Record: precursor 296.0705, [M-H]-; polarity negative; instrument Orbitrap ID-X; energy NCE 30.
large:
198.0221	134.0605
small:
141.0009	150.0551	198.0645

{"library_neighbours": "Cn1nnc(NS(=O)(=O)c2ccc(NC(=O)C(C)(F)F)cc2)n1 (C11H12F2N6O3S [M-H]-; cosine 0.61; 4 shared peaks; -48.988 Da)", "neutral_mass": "297.0783", "formula": "C12H15N3O4S", "fragments": "198.0221 C8H8NO3S-, 141.0009 C6H5O2S-, 134.0605 C8H8NO-", "smiles": "CNC(=O)c1cccc(S(=O)(=O)N2CCNC(=O)C2)c1"}
